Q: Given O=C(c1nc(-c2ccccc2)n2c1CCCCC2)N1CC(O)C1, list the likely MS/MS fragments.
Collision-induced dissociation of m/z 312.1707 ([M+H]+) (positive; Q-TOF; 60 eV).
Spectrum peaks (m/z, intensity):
239.1185 = 100 = C15H15N2O+, 104.0505 = 93, 195.0929 = 80 = C13H11N2+, 93.0579 = 33, 157.0764 = 32 = C10H9N2+, 185.0711 = 32 = C11H9N2O+, 91.0551 = 28, 209.1081 = 27 = C14H13N2+, 197.1081 = 26 = C13H13N2+, 108.0815 = 25
81.0705 = 24, 94.0655 = 24, 183.0927 = 22 = C12H11N2+, 155.0610 = 21 = C10H7N2+, 197.0717 = 19 = C12H9N2O+, 77.0391 = 18 = C6H5+, 211.1235 = 18 = C14H15N2+, 96.0814 = 17, 79.0553 = 15 = C6H7+, 80.0501 = 14
